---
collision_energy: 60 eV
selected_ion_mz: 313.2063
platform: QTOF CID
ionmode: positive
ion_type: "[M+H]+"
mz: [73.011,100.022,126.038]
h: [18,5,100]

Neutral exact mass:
312.1984
Which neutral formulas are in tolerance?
C12H29FN4O2S (-1.6 ppm), C15H28N4OS (+2.1 ppm), C14H30ClFN2O2 (+3.3 ppm), C12H26F2N4O3 (+5.5 ppm), C17H26F2N2O (-7.4 ppm); 14 CHNOPSFCl formulas within 10 ppm
What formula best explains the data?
C15H28N4OS
Resolved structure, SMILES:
C(=O)(NCC(CC)(CC)N(C)C)NC(C)c1nc(C)cs1
Proper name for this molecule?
3-[2-(dimethylamino)-2-ethylbutyl]-1-[1-(4-methyl-1,3-thiazol-2-yl)ethyl]urea
